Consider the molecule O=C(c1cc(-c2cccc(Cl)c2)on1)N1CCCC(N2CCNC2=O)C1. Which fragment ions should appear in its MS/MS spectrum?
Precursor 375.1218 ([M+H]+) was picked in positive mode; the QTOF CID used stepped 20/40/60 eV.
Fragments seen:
99.056 19 C4H7N2O+
110.061 26 C6H8NO+
138.995 65
196.109 100 C9H14N3O2+
206.001 43 C10H5ClNO2+
289.074 23 C15H14ClN2O2+
375.123 73 C18H20ClN4O3+
